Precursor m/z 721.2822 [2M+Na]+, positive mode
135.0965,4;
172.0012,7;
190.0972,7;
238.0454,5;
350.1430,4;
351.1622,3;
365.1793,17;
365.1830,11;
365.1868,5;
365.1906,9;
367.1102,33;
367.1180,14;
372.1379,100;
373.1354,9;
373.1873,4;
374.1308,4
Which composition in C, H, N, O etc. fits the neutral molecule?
C17H23N3O3S
What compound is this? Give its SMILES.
CCOc1ccc(S(=O)(=O)NCc2cnn3c2CCCC3)cc1C
MS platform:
Bruker timsTOF Pro 2
Collision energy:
40 eV
CCS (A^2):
265.9
